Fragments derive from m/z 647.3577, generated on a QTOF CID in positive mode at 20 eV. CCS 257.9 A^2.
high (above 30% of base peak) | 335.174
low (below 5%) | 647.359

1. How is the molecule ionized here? [2M+Na]+
2. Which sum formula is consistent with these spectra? C19H24N2O2
3. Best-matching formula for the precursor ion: C38H48N4NaO4+
4. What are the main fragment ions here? 335.174 C19H24N2NaO2+
